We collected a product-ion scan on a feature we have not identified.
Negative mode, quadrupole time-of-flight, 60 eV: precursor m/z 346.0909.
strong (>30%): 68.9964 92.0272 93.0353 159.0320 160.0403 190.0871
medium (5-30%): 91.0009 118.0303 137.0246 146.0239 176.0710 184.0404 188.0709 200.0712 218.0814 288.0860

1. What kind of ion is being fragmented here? [M-H]-
2. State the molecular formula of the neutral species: C15H16F3NO5
3. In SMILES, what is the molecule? CC1CN(C(=O)c2cccc(OCC(=O)O)c2)CC(C(F)(F)F)O1
